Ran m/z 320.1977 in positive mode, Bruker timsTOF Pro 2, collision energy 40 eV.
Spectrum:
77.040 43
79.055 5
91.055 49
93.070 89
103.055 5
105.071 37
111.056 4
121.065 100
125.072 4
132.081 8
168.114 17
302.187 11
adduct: [M+H]+
formula: C17H25N3O3
smiles: c1cc(CN2CCC3C(C2)NC(=O)N3CCOC)ccc1CO
